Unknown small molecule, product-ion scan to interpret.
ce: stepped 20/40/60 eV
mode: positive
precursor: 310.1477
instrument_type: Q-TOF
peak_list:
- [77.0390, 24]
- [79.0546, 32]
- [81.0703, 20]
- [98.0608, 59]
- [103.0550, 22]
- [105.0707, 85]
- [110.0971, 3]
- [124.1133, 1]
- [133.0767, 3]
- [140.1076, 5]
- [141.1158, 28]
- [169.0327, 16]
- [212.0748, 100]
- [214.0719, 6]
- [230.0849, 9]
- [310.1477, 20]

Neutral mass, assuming [M+H]+: 310.1477 - 1.0073 = 309.1404 Da.
Formula: C16H23NO3S, +1.8 ppm, RDBE 6 (one of 26 candidates at 10 ppm).
Assigned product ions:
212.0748 C10H14NO2S+, loss of C6H10O
169.0327 C8H9O2S+, loss of C8H15NO
141.1158 C8H15NO+, loss of C8H9O2S
105.0707 C8H9+, loss of C8H15NO3S
103.0550 C8H7+, loss of C8H17NO3S
98.0608 C5H8NO+, loss of C11H16O2S
81.0703 C6H9+, loss of C10H15NO3S
79.0546 C6H7+, loss of C10H17NO3S
77.0390 C6H5+, loss of C10H19NO3S; phenyl
Annotation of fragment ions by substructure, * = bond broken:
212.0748 *CCN(*)S(=O)(=O)c1cccc(CC)c1
169.0327 *S(=O)(=O)c1cccc(CC)c1
141.1158 *N1CCOC2CCCCC21
105.0707 *c1cccc(CC)c1
Output: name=4-(3-ethylbenzenesulfonyl)-octahydro-2H-1,4-benzoxazine; formula=C16H23NO3S; smiles=c1(CC)cccc(S(=O)(=O)N2CCOC3CCCCC32)c1
Alternative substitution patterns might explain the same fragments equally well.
